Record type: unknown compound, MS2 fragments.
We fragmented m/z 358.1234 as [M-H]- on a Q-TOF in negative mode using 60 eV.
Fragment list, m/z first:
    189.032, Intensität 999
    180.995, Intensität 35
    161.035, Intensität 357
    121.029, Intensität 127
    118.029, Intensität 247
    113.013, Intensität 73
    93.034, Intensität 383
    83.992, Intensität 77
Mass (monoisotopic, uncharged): 359.1304. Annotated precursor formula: C18H20N3O3S-. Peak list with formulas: 121.029 C7H5O2-; 118.029 C7H4NO-; 93.034 C6H5O-. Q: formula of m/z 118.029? C7H4NO-. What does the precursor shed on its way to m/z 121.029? C11H15N3OS. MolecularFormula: C18H21N3O3S. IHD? 10. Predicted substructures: amide, tertiary amine, benzene ring, piperidine, thiazole. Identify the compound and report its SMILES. CC1CCN(Cc2csc(NC(=O)c3ccc4c(c3)OCO4)n2)CC1. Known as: N-{4-[(4-methylpiperidin-1-yl)methyl]-1,3-thiazol-2-yl}-1,3-dioxaindane-5-carboxamide.
